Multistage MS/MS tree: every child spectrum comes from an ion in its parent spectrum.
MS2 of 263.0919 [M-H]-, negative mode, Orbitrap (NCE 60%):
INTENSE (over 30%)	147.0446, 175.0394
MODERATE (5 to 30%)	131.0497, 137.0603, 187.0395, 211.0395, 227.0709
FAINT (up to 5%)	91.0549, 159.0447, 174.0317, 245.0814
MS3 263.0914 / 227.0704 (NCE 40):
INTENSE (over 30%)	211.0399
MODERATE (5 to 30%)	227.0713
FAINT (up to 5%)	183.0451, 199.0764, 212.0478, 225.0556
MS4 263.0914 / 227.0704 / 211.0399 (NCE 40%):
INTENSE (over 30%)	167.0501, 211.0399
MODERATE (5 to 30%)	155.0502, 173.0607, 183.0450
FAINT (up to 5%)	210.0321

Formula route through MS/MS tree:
C14H15O5-, minus H4O2 gives C14H11O3-, minus CH4 gives C13H7O3-
Chemical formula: C14H16O5. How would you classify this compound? Coumarins and derivatives. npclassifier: Shikimates and Phenylpropanoids; Coumarins; Simple coumarins. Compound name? (+)-Peusedanol. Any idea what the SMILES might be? C(C)(C)(O)C(O)Cc1cc2ccc(=O)oc2cc1O. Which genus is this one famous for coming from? Peucedanum.
